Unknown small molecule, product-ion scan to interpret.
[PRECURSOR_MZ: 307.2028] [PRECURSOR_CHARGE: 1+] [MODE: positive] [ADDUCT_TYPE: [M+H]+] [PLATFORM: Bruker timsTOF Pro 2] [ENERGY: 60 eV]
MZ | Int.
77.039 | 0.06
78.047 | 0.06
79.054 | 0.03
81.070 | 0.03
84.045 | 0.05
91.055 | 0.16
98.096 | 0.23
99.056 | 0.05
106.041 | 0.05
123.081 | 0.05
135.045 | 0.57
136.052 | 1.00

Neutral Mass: 306.1943
Fragments: 136.052 C8H8O2+, 135.045 C8H7O2+, 98.096 C6H12N+, 91.055 C7H7+, 78.047 C6H6+
Diagnostic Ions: 77.039 = phenyl
Formula: C17H26N2O3
Smiles: C(=O)(CCOc1ccc(C)cc1OC)N1CCC(N)CC1C
